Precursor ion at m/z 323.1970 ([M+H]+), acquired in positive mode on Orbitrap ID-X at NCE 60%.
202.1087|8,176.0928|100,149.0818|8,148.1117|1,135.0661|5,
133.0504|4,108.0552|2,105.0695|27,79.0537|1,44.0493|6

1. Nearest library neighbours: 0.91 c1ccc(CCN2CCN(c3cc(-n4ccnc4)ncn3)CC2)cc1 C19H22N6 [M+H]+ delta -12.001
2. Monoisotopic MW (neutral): 322.1906
3. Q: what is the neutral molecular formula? C18H22N6
4. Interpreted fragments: 202.1087 C10H12N5+; 176.0928 C8H10N5+; 135.0661 C6H7N4+; 133.0504 C6H5N4+; 105.0695 C8H9+; 44.0493 C2H6N+
5. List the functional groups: tertiary amine, benzene ring, piperazine, imidazole, pyrimidine
6. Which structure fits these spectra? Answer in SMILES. Cn1cnc2c(N3CCN(CCc4ccccc4)CC3)ncnc21
